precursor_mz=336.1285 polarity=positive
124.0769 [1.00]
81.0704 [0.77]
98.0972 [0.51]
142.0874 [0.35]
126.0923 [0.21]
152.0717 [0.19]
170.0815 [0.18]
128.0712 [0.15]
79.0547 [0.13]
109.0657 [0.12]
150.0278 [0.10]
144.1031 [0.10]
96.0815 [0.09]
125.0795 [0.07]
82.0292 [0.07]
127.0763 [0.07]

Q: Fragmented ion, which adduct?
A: [M+H]+
Q: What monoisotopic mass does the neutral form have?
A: 335.1205
Q: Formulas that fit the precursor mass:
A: C12H16F3N5O3 (+2.1 ppm), C17H22ClN3S (-3.2 ppm), C8H23Cl2N7O3 (-8.1 ppm), C16H27Cl2NS (-8.7 ppm), C12H22ClN5O2S (+8.8 ppm); 58 CHNOPSFCl formulas within 10 ppm
Q: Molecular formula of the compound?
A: C12H16F3N5O3
Q: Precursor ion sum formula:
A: C12H17F3N5O3+
Q: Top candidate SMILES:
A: CC1CN(C(=O)NCc2nc(C(F)(F)F)n[nH]2)CCC1C(=O)O
Q: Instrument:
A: Bruker timsTOF Pro 2
Q: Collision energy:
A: 40 eV
Q: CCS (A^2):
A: 173.8
